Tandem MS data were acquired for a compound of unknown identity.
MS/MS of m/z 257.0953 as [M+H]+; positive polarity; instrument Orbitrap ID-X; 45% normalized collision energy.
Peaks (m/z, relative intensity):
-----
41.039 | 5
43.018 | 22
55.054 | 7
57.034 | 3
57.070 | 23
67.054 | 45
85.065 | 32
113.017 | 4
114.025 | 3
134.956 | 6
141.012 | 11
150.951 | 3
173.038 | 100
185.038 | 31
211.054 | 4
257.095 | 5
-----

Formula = C11H16N2O3S
Smiles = C(=O)(OC)c1sc(NCC2CCCO2)nc1C
